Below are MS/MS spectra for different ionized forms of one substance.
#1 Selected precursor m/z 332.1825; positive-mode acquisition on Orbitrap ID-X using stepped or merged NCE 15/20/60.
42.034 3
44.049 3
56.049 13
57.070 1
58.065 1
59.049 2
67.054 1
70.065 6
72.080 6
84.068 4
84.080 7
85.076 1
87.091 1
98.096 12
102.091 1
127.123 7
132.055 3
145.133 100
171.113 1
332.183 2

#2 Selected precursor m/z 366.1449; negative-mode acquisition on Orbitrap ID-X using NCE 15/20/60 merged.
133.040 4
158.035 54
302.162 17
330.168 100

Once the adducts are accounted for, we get 331.1752 from 332.1825 as [M+H]+, 331.1755 from 366.1449 as [M+Cl]-.
Identify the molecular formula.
C15H21N7O2
Fragment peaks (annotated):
from the [M+Cl]- precursor, 330.168 C15H20N7O2-; 133.040 C7H5N2O-
Enter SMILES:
CC(O)CN1CCN(C(=O)Nc2ccc(-n3cnnn3)cc2)CC1
